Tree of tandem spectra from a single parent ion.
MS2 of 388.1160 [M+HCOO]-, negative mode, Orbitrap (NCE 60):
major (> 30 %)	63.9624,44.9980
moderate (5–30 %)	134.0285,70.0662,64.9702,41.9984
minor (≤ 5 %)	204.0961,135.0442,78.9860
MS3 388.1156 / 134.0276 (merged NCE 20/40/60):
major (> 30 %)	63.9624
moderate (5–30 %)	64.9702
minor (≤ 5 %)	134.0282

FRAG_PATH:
C13H21F3N3O5S-, minus C9H13F3N2O3 gives C4H8NO2S-
Question: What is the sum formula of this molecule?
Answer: C12H20F3N3O3S
Question: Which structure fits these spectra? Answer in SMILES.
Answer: O=C(NCC1CCN(CC(F)(F)F)C1)N1CCS(=O)(=O)CC1
